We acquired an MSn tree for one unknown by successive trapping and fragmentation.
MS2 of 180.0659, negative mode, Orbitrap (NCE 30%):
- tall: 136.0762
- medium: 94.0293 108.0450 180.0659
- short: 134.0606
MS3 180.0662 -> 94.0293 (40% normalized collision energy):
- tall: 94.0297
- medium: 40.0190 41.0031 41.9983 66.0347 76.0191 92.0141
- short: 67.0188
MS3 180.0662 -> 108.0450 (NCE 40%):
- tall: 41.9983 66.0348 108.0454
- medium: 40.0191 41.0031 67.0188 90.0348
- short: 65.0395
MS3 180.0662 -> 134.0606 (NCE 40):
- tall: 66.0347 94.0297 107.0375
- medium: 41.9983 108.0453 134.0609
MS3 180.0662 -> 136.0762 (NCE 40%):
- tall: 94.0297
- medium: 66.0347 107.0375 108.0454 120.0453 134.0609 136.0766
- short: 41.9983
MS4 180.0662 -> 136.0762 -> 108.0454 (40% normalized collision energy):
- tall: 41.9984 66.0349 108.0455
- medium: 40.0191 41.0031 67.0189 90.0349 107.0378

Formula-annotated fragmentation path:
C9H10NO3- -(C4H6O2)-> C5H4NO-
C9H10NO3- -(C3H4O2)-> C6H6NO-
C9H10NO3- -(CH2O2)-> C8H8NO-
C9H10NO3- -(CO2)-> C8H10NO- -(C2H4)-> C6H6NO-
Which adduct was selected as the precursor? [M-H]-. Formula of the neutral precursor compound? C9H11NO3. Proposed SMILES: CC(C)c1ccc(C(=O)O)c(=O)[nH]1.
